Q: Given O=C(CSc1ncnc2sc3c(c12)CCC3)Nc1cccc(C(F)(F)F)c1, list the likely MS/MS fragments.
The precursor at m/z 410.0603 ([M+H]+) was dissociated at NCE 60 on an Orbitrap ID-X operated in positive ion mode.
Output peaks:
30-100% at m/z 221.0202.
5-30% at m/z 148.0215,173.0169,187.0324,190.0559,205.9968,209.0203,249.0152.
0-5% at m/z 146.0059,188.0404,189.0481.
